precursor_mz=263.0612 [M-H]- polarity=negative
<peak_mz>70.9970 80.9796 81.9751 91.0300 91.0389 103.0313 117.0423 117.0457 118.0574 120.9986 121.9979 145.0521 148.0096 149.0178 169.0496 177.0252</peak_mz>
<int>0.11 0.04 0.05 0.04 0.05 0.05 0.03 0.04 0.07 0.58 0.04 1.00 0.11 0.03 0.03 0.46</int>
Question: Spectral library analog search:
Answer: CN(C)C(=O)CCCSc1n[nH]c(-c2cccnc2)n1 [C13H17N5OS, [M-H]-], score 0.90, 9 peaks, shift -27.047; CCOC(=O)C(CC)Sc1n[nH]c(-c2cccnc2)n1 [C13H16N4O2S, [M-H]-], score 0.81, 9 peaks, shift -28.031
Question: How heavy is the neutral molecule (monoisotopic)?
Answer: 264.0681
Question: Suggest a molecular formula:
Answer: C11H12N4O2S
Question: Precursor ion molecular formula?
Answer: C11H11N4O2S-
Question: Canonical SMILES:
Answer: COC(=O)C(C)Sc1n[nH]c(-c2cccnc2)n1
Question: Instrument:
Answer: Bruker timsTOF Pro 2
Question: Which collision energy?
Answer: 60 eV
Question: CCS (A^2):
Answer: 160.1
